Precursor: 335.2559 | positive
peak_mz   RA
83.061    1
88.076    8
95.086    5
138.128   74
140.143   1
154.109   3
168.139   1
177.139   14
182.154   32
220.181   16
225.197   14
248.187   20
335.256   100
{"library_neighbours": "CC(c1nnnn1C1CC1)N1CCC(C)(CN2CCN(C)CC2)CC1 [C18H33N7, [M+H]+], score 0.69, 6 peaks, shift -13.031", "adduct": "[M+H]+", "formula": "C17H30N6O", "fragments": "248.187 C13H22N5+; 225.197 C13H25N2O+; 182.154 C11H20NO+; 177.139 C11H17N2+; 138.128 C9H16N+; 95.086 C7H11+; 88.076 C4H10NO+", "groups": "secondary amine; tertiary amine; morpholine", "smiles": "CC(NCC1(N2CCOCC2)CCCCC1)c1nnnn1C1CC1", "instrument": "Bruker timsTOF Pro 2", "collision_energy": "20 eV", "ccs": "179.4"}
